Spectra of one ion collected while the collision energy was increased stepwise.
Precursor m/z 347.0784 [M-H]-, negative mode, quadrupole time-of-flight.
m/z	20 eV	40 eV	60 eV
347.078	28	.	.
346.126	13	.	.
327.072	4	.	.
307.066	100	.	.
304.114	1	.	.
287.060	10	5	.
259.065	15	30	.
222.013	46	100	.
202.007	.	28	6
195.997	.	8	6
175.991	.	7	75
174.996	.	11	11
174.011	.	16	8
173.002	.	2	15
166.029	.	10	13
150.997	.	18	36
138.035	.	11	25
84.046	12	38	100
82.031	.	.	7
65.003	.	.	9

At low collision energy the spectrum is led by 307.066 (C15H13ClFN2O2-); at high energy, 84.046 (C4H6NO-) takes over.
fragments: 307.066 C15H13ClFN2O2-; 259.065 C14H12ClN2O-; 222.013 C11H6ClFNO-; 174.011 C10H5ClN-; 84.046 C4H6NO-
formula: C15H16ClF3N2O2
smiles: O=C(CCN1CCCC1=O)NC(c1ccc(Cl)cc1)C(F)(F)F
